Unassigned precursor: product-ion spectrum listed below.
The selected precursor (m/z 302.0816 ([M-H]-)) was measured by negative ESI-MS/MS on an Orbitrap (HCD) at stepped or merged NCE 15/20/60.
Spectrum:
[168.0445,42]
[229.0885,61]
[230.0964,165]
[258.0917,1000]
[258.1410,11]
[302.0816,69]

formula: C19H13NO3
smiles: Cc1ccc2cc(-c3nc4ccccc4cc3C(=O)O)oc2c1
